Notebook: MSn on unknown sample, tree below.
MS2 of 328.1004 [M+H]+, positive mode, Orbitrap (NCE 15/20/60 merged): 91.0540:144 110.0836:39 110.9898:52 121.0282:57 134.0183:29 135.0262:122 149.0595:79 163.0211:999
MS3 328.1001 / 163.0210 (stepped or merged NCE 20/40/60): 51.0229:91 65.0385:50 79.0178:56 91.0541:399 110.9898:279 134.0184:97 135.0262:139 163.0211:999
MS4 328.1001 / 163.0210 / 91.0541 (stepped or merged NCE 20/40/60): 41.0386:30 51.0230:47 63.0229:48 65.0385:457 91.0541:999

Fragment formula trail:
C18H18NO3S+, minus C9H11NO2 gives C9H7OS+, minus C2OS gives C7H7+
{"formula": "C18H17NO3S", "smiles": "CCOc1ccc(C(=O)NCc2ccc(-c3ccsc3)o2)cc1"}
